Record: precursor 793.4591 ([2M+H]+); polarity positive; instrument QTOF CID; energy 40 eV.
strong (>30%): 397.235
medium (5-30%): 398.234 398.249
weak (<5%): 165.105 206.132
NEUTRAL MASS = 396.2274
FORMULA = C21H28N6O2
PRECURSOR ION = C42H57N12O4+
SMILES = CC1CCN(c2cc(C(=O)NC3CCCN(c4cc(C)nn4C)C3=O)ccn2)C1
